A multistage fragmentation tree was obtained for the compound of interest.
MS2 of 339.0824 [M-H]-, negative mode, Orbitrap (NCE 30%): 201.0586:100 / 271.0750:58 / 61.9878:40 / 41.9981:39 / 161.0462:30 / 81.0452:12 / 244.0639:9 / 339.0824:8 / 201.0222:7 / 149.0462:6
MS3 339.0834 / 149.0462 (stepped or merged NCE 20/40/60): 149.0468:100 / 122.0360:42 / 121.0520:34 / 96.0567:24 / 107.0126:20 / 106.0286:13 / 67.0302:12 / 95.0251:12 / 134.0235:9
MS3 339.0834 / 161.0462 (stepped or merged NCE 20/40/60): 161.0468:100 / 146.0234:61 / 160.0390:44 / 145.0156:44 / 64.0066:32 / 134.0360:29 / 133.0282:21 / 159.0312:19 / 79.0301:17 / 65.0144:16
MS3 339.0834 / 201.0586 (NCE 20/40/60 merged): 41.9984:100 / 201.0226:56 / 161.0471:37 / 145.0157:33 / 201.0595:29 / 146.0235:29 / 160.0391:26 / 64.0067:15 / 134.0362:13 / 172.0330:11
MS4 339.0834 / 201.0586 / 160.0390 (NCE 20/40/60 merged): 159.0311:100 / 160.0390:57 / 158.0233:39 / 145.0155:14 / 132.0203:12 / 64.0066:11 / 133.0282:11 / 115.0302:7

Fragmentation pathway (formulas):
C15H14ClF2N4O-, minus C9H9ClF2 gives C6H5N4O-
C15H14ClF2N4O-, minus C8H9ClF2 gives C7H5N4O-
formula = C15H15ClF2N4O
smiles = Cn1ncc(NC(=O)N2CC(c3ccc(Cl)cc3)C2)c1C(F)F
